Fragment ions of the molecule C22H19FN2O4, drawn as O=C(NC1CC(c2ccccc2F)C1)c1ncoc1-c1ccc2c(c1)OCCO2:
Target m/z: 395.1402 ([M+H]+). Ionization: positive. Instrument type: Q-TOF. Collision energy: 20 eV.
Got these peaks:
230.0453|100 C12H8NO4+;395.1402|68 C22H20FN2O4+;149.0769|17 C10H10F+;247.0723|9 C12H11N2O4+;248.0643|3;202.0504|2 C11H8NO3+
